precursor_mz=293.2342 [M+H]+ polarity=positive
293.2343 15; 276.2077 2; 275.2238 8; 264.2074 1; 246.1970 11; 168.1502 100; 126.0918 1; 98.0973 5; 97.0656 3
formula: C16H28N4O
fragments: 275.2238 C16H27N4+; 246.1970 C15H24N3+; 168.1502 C9H18N3+
groups: amide; primary amine; pyrazole
smiles: Cc1c(NC(=O)C2(CN)CCCC2)cnn1CCC(C)C
name: 1-(aminomethyl)-N-[5-methyl-1-(3-methylbutyl)-1H-pyrazol-4-yl]cyclopentane-1-carboxamide
instrument: Bruker timsTOF Pro 2
collision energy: 20 eV
ccs: 184.5
